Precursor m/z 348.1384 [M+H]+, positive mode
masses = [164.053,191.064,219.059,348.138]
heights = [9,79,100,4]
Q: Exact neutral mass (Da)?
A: 347.1304
Q: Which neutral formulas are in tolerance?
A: C25H17NO (+0.3 ppm), C12H24F2NO6P (+0.6 ppm), C11H20F3N3O6 (+2.0 ppm), C17H21N3O3S (+2.2 ppm), C10H22FN3O9 (-8.3 ppm); 72 CHNOPSFCl formulas within 10 ppm
Q: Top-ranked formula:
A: C17H21N3O3S
Q: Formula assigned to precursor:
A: C17H22N3O3S+
Q: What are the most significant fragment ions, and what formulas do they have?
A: 219.059 C11H11N2OS+; 191.064 C10H11N2S+; 164.053 C9H10NS+
Q: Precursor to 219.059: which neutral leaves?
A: C6H11NO2
Q: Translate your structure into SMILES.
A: n1c(C)c(C)c(C)c(C#N)c1SCC(=O)N1CCC(C(=O)O)CC1
Q: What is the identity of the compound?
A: 1-{2-[(3-cyano-4,5,6-trimethylpyridin-2-yl)sulfanyl]acetyl}piperidine-4-carboxylic acid
Q: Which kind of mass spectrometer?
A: Bruker timsTOF Pro 2
Q: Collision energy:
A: 40 eV
Q: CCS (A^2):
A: 186.3
